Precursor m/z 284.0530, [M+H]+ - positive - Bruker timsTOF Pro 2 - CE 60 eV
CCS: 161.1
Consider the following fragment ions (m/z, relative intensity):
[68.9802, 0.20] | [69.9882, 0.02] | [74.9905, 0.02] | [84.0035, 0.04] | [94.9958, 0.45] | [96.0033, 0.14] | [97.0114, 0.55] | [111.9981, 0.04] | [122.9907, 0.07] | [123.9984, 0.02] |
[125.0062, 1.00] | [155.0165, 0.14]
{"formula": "C11H13N3O2S2", "smiles": "CCc1nnc(SCc2cc(C(=O)OC)cs2)[nH]1"}
